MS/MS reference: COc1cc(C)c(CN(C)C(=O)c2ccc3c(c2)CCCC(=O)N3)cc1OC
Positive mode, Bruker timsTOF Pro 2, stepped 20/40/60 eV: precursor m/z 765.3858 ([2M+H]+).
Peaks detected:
{165.0916 : 100 "C10H13O2+" / 188.0710 : 32 "C11H10NO2+" / 231.1125 : 8 "C13H15N2O2+" / 383.1967 : 44 "C22H27N2O4+"}
Collision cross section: 273.3
